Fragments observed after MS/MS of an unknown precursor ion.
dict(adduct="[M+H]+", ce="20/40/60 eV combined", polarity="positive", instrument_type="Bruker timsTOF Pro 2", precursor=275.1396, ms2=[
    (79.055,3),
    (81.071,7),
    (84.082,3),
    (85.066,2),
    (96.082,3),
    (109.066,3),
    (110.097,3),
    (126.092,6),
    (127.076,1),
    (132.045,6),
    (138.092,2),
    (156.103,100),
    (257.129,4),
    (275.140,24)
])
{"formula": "C15H18N2O3", "groups": "carboxylic acid, tertiary amine, benzene ring, pyrrolidine", "smiles": "c1(CN2CCCC2CCC(=O)O)nc2ccccc2o1"}
